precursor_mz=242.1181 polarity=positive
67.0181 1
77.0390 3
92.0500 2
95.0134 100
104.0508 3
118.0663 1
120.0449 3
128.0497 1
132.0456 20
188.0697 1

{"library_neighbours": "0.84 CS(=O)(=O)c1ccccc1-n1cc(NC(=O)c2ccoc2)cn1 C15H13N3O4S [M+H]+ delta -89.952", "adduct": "[M+H]+", "formula": "C15H15NO2", "fragments": "132.0456 C8H6NO+, 104.0508 C7H6N+, 95.0134 C5H3O2+, 77.0390 C6H5+", "rdbe": "9", "groups": "amide; benzene ring; furan", "smiles": "C=CCCc1ccccc1NC(=O)c1ccoc1", "instrument": "Bruker timsTOF Pro 2", "collision_energy": "40 eV", "ccs": "151.9"}
